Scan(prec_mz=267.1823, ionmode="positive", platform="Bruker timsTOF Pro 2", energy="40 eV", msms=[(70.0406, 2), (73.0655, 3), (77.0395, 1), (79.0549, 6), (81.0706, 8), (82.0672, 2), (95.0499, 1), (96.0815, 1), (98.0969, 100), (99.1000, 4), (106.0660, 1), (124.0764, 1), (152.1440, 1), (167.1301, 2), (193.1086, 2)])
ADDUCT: [M+H]+
FORMULA: C13H22N4O2
GROUPS: amide; alcohol; piperidine
NAME: (2S)-2-hydroxy-3-methyl-1-{4-[(1H-1,2,4-triazol-1-yl)methyl]piperidin-1-yl}butan-1-one
SMILES: CC(C)C(O)C(=O)N1CCC(Cn2cncn2)CC1
